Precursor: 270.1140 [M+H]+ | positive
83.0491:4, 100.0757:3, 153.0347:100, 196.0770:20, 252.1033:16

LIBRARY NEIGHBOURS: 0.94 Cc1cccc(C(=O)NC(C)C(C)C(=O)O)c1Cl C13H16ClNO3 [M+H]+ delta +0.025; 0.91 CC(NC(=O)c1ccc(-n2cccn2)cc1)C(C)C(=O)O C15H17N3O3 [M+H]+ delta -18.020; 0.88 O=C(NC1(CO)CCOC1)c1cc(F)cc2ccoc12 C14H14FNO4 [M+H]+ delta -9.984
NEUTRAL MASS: 269.1063
CANDIDATE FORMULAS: C13H16FNO4 (+1.4 ppm), C11H18F3NOS (+2.2 ppm), C9H21ClN3O2P (+2.7 ppm), C10H17F2NO5 (-2.8 ppm), C14H12FN5 (-3.5 ppm); 10 CHNOPSFCl formulas within 5 ppm
FORMULA: C13H16FNO4
FRAGMENTS: 252.1033 C13H15FNO3+; 196.0770 C10H11FNO2+; 153.0347 C8H6FO2+; 83.0491 C5H7O+
SMILES: O(C)c1ccc(C(=O)NC(C)C(C)C(=O)O)c(F)c1
NAME: 3-[(2-fluoro-4-methoxyphenyl)formamido]-2-methylbutanoic acid
INSTRUMENT: Orbitrap ID-X
COLLISION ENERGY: 20% (normalized)
